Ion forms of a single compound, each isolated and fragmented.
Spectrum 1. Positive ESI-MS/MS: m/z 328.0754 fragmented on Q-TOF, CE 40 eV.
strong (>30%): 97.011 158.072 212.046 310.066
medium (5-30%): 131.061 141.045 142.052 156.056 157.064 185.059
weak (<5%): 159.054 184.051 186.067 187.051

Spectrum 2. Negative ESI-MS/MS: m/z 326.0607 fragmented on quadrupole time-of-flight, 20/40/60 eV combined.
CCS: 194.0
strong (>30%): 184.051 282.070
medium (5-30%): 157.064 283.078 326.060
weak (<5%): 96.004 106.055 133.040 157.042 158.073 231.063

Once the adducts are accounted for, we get 327.0681 from 328.0754 as [M+H]+; 327.0680 from 326.0607 as [M-H]-.
Provide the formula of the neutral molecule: C16H13N3O3S
Assigned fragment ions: from the [M+H]+ precursor, 310.066 C16H12N3O2S+; 212.046 C11H6N3O2+; 158.072 C9H8N3+; 141.045 C9H5N2+; 97.011 C5H5S+
Identity: 1-{4-[2-(thiophen-2-yl)acetamido]phenyl}-1H-pyrazole-3-carboxylic acid
Which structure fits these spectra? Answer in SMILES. c1csc(CC(=O)Nc2ccc(-n3ccc(C(=O)O)n3)cc2)c1
